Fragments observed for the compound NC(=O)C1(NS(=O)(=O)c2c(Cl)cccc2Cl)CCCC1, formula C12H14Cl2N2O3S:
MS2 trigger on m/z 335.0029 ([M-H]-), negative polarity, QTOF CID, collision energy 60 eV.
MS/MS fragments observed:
- tall (>30%): 77.9655 [NO2S-],78.9731 [HNO2S-],171.0240 [C6H7N2O2S-]
- medium (5-30%): 63.9652,79.9563 [O3S-],107.0621 [C6H7N2-],115.0294,161.0403 [C5H9N2O2S-],162.0208,162.0233 [C5H8NO3S-],189.0306,189.0345 [C6H9N2O3S-]
CCS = 164.7
